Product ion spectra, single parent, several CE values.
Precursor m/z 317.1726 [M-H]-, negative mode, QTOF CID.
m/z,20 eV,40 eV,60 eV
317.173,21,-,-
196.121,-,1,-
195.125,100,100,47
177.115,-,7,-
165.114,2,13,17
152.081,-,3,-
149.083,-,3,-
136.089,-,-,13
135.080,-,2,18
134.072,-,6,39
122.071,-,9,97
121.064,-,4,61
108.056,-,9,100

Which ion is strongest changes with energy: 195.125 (C9H15N4O-) at the low end, 108.056 (C5H6N3-) at the high end.
Assign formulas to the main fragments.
195.125 C9H15N4O-; 165.114 C8H13N4-; 136.089 C7H10N3-; 134.072 C7H8N3-; 122.071 C6H8N3-; 108.056 C5H6N3-
Give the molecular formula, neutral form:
C15H22N6O2
Q: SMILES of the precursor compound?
n1(CC(=O)N(C)CC2OCCC2c2nc(C)n[nH]2)nccc1C
